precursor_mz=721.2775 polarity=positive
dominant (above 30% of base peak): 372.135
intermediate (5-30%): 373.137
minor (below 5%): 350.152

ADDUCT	[2M+Na]+
NEUTRAL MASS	349.1438
FORMULA	C17H20FN3O4
INSTRUMENT	Bruker timsTOF Pro 2
COLLISION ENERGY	stepped 20/40/60 eV
CCS	254.2
